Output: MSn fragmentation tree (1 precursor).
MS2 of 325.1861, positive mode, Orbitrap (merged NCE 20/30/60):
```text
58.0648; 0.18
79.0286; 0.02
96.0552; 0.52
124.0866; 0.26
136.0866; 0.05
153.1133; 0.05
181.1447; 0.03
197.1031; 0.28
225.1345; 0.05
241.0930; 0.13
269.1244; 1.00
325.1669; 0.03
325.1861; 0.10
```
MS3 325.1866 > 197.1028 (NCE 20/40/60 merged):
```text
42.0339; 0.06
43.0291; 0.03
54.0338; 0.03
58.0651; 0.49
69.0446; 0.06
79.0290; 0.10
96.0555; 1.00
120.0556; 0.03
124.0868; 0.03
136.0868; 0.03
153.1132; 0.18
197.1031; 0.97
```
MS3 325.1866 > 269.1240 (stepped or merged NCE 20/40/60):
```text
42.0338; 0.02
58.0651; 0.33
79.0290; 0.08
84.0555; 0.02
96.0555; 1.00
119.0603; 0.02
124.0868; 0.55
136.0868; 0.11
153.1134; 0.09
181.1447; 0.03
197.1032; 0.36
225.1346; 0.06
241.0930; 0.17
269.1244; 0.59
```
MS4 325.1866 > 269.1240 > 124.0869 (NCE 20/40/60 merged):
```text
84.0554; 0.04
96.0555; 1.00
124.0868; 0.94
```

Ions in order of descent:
C15H25N4O4+ -(C7H12O2)-> C8H13N4O2+
C15H25N4O4+ -(C4H8)-> C11H17N4O4+ -(C5H7NO4)-> C6H10N3+
{"adduct": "[M+H]+", "formula": "C15H24N4O4", "class": "Pyrrolopyrazoles", "smiles": "CC1(C)c2c(c(N)nn2C(=O)OCC)CN1C(=O)OC(C)(C)C"}
